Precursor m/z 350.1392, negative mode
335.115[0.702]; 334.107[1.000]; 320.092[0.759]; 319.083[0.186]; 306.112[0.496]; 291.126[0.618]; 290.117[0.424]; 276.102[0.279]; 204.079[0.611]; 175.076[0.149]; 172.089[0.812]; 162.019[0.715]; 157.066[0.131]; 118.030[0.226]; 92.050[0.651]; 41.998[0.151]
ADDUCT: [M-H]-
FORMULA: C21H21NO4
GROUPS: carboxylic acid, amide, ketone, benzene ring
SMILES: CC1(C)C(=O)C(C)(C)c2cc(C(=O)Nc3ccc(C(=O)O)cc3)ccc21
INSTRUMENT: Orbitrap ID-X
COLLISION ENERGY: NCE 60
